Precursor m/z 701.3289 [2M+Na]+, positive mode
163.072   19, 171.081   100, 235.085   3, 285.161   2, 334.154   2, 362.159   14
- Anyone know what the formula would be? C18H21N5O2
- Report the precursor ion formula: C36H42N10NaO4+
- Annotate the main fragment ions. 362.159 C18H21N5NaO2+, 171.081 C12H11O+
- Can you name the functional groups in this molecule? methoxy, benzene ring
- Output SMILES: COc1ccc2cc(Cn3nnnc3N3CCCOCC3)ccc2c1
- Annotated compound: 4-{1-[(6-methoxynaphthalen-2-yl)methyl]-1H-1,2,3,4-tetrazol-5-yl}-1,4-oxazepane
- Which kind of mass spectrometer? Bruker timsTOF Pro 2
- CE: 60 eV
- CCS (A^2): 259.9
